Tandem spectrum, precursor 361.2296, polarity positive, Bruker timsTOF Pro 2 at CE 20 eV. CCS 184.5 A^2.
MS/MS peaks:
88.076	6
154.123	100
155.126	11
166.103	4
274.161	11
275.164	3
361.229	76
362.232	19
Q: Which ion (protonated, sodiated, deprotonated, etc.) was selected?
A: [M+H]+
Q: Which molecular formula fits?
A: C21H29FN2O2
Q: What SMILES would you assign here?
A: O=C(CC1(N2CCOCC2)CCCC1)NCC1(c2cccc(F)c2)CC1
